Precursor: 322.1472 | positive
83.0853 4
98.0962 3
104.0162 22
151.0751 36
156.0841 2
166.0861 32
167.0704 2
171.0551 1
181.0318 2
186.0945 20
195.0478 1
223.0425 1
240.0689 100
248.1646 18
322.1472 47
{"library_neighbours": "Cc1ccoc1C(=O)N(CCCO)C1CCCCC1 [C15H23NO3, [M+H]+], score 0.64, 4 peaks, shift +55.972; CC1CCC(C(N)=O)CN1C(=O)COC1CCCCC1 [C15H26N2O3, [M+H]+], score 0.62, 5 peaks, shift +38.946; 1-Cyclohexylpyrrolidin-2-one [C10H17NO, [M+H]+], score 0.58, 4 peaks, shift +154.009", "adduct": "[M+H]+", "formula": "C17H23NO3S", "fragments": "240.0689 C11H14NO3S+, 166.0861 C9H12NO2+, 151.0751 C9H11O2+", "groups": "lactam; methoxy; thioether; benzene ring", "smiles": "COc1ccc(OC)c(C2SCC(=O)N2C2CCCCC2)c1", "name": "3-cyclohexyl-2-(2,5-dimethoxyphenyl)-1,3-thiazolidin-4-one", "instrument": "Orbitrap ID-X", "collision_energy": "20% (normalized)"}
